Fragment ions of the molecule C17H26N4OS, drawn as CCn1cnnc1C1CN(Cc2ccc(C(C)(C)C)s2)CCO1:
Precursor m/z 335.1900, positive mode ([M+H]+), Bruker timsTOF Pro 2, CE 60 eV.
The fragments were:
**strong [30-100%]** 123.027, 138.050
**medium [5-30%]** 91.055, 105.071, 119.086, 153.074
**weak [0-5%]** 111.027, 137.043
